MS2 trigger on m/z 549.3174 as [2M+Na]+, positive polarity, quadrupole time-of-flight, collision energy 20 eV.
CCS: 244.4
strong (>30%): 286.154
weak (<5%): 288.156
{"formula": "C14H21N3O2"}
